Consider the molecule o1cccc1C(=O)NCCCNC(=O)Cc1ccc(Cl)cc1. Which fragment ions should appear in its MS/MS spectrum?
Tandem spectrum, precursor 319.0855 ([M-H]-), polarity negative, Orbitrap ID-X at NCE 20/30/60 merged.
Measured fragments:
41.9980(66.2%),67.0184(7.3%),125.0156(100.0%),150.9948(28.9%),167.0817(48.6%),193.0610(59.7%),251.0574(5.9%),319.0847(39.1%)
